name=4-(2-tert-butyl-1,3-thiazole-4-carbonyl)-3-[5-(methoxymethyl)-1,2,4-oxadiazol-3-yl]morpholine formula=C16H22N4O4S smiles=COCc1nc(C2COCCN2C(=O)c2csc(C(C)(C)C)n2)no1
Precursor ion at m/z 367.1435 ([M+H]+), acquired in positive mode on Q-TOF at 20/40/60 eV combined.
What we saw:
Ion m/z	Intensity	Annotation
168.0484	100	C8H10NOS+
253.1012	75	C12H17N2O2S+
367.1441	18	C16H23N4O4S+
186.0589	6
111.9854	4	C4H2NOS+
